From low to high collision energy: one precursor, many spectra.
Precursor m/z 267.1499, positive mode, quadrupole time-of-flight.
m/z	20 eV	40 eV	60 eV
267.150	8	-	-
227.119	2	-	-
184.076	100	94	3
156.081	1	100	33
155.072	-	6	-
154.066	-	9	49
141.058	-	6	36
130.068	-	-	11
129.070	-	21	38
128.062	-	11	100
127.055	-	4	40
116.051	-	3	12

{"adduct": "[M+H]+", "fragments": "184.076 C12H10NO+; 156.081 C11H10N+; 154.066 C11H8N+; 141.058 C10H7N+; 127.055 C10H7+", "formula": "C17H18N2O", "smiles": "C#CC(C)N(C)C(=O)c1cc(C)cc2c(C)ccnc12", "name": "N-(but-3-yn-2-yl)-N,4,6-trimethylquinoline-8-carboxamide"}
